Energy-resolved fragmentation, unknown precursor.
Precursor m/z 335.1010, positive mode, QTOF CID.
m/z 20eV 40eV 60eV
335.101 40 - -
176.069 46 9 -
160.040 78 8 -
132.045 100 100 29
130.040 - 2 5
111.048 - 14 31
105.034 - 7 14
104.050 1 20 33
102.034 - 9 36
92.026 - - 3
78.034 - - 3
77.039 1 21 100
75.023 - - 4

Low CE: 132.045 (C8H6NO+) most intense. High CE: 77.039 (C6H5+) most intense.
Question: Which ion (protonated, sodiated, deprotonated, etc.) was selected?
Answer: [M+H]+
Question: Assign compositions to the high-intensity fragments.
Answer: 176.069 C8H9F3N+, 160.040 C9H6NO2+, 132.045 C8H6NO+, 111.048 C6H6FN+, 104.050 C4H7FNO+, 102.034 C7H4N+, 77.039 C6H5+
Question: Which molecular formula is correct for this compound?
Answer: C17H13F3N2O2
Question: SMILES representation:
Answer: O=C(Cc1noc2ccccc12)N(CC(F)F)c1ccc(F)cc1
